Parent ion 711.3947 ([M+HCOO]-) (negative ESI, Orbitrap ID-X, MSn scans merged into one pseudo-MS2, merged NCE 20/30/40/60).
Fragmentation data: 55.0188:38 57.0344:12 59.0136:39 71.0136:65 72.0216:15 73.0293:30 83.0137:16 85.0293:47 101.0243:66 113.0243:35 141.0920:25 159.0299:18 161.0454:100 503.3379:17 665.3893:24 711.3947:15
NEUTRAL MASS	666.3979
FORMULA	C36H58O11
FRAGMENTS	161.0454 C6H9O5-; 113.0243 C5H5O3-; 101.0243 C4H5O3-; 85.0293 C4H5O2-; 73.0293 C3H5O2-; 71.0136 C3H3O2-; 59.0136 C2H3O2-; 55.0188 C3H3O-
SMILES	CC(C)=CCC(O)C(C)(O)C1C(O)CC2(C)C3CC=C4C(CC(O)C(OC5OC(CO)C(O)C(O)C5O)C4(C)C)C3(C)C(=O)CC12C
